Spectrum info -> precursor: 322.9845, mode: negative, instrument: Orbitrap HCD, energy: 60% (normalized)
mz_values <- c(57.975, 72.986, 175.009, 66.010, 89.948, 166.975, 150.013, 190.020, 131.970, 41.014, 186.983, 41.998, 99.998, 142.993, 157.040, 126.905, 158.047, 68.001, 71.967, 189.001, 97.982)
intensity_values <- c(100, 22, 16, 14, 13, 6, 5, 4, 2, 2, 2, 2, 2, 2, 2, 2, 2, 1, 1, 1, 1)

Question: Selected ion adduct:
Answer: [M-H]-
Question: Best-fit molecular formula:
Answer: C10H8N6OS3
Question: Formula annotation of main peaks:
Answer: 150.013 C6H4N3S-; 57.975 CNS-
Question: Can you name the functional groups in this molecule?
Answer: amide; thioether; benzene ring
Question: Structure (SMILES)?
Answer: Nc1nnc(SCC(=O)Nc2cccc3nsnc23)s1
